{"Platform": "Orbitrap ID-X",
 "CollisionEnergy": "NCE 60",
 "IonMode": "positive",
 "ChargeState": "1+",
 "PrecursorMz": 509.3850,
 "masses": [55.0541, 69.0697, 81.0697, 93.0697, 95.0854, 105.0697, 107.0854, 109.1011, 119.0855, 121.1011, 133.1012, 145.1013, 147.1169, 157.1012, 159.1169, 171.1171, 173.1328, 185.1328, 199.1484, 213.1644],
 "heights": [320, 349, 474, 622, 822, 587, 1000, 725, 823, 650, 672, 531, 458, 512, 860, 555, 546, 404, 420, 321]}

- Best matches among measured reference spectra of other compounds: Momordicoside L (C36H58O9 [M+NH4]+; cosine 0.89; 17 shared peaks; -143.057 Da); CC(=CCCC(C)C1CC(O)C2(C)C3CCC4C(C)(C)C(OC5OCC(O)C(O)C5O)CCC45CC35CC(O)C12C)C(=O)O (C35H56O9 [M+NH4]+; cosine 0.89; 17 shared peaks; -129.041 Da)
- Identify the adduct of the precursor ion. [M+H]+
- Formula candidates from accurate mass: C21H46F2N10O2 (+0.8 ppm), C26H49ClN8 (+1.7 ppm), C30H52O6 (+2.6 ppm); 28 CHNOPSFCl formulas within 5 ppm
- What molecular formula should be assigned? C30H52O6
- Fragment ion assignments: 159.1169 C12H15+; 133.1012 C10H13+; 121.1011 C9H13+; 119.0855 C9H11+; 109.1011 C8H13+; 107.0854 C8H11+; 95.0854 C7H11+; 93.0697 C7H9+
- Natural-product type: Terpenoids; Triterpenoids
- Proposed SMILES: CC12CCC(C(CO)CCC(O)C(C)(C)O)C1(C)C(O)CC1=C2CCC2C1(C)CC(O)C(O)C2(C)C
- Name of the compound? Fasciculol C
